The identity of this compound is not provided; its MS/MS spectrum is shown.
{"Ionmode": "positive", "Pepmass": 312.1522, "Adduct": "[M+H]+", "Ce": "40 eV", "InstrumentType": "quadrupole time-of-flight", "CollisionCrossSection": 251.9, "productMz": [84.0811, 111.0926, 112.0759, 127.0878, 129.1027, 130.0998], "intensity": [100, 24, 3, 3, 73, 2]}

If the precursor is [M+H]+, then M = 312.1522 - 1.0073 = 311.1449 Da.
27 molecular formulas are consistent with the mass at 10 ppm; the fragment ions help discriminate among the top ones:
C10H25N5O2S2 -0.1 ppm, 100%
C15H19F2N3O2 +1.3 ppm, 100%
C10H17N9O3 -1.6 ppm, 100%
C9H21N5O7 +2.7 ppm, 100%
C15H19F2N3O2 and C10H17N9O3 explain the fragments about equally well. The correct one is C15H19F2N3O2 (+1.3 ppm, RDBE 7).
Formulas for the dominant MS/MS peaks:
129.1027 C6H13N2O+, loss of C9H7F2NO
127.0878 C6H11N2O+, loss of C9H9F2NO
112.0759 C6H10NO+, loss of C9H10F2N2O
111.0926 C6H11N2+, loss of C9H9F2NO2
84.0811 C5H10N+, loss of C10H10F2N2O2; tetrahydropyridinium (piperidine type)
Annotation: CC1CCNC(=O)C1NC(=O)NCCc1cc(F)ccc1F, C15H19F2N3O2
